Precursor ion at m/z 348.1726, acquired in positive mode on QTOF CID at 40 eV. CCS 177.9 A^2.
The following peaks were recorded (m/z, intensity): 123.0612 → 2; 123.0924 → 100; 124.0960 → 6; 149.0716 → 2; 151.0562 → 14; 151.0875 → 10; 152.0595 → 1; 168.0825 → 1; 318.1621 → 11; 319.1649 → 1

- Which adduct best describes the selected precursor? [M+H]+
- Candidate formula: C18H22FN3O3
- What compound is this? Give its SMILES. Cc1nn(C)c(C)c1CC(=O)NCCc1cc(F)cc2c1OCOC2
